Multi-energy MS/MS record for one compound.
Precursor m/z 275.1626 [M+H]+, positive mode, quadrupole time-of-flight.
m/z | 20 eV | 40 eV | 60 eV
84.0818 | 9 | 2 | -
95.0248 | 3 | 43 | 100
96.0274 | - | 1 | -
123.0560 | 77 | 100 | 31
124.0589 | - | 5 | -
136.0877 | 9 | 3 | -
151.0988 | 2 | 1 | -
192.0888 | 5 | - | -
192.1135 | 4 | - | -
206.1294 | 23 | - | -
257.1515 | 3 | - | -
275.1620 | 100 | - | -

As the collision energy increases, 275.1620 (C13H19N6O+) gives way to 95.0248 (C4H3N2O+) as the dominant ion.
Fragments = 206.1294 C11H16N3O+; 123.0560 C6H7N2O+; 95.0248 C4H3N2O+
Formula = C13H18N6O
Smiles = CCn1ccc(C(=O)N2CCCCC2c2nnc[nH]2)n1
